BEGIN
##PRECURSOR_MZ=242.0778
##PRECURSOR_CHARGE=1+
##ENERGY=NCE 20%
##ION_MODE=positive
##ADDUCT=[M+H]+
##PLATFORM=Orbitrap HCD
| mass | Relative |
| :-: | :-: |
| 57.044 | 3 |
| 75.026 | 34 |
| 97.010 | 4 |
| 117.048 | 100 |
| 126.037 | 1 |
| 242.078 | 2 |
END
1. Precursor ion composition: C10H16N3S2+
2. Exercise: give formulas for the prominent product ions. 117.048 C4H9N2S+; 97.010 C5H5S+; 57.044 C2H5N2+
3. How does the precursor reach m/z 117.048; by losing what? C6H7NS
4. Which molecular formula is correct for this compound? C10H15N3S2
5. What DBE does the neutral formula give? 5
6. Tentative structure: C1N=C(SCC)NCN1Cc1cccs1
